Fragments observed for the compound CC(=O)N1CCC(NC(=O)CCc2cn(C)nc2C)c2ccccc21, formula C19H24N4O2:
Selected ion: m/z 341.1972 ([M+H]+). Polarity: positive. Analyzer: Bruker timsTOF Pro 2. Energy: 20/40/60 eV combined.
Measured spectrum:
5-30%	115.0553 [C9H7+]	117.0583 [C8H7N+]	130.0661 [C9H8N+]	156.0816 [C11H10N+]	168.1140 [C8H14N3O+]	341.1985 [C19H25N4O2+]
>30%	132.0817 [C9H10N+]	174.0924 [C11H12NO+]
CCS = 170.1
